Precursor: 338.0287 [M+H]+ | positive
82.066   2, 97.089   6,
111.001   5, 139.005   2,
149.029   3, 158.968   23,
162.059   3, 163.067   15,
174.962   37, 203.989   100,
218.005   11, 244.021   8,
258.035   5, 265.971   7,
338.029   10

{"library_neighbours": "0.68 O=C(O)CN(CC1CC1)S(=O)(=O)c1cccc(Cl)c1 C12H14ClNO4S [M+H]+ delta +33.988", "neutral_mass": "337.0209", "candidate_formulas": "C12H16ClNO4S2 (+1.5 ppm), C13H9ClFN5OS (+4.1 ppm), C12H10F3NO5S (-5.2 ppm), C13H6F3N5OS (-9.2 ppm); 103 CHNOPSFCl formulas within 10 ppm", "formula": "C12H16ClNO4S2", "smiles": "CC1(C)CS(=O)(=O)CCN1S(=O)(=O)c1ccccc1Cl", "instrument": "Bruker timsTOF Pro 2", "collision_energy": "20 eV", "ccs": "168.3"}
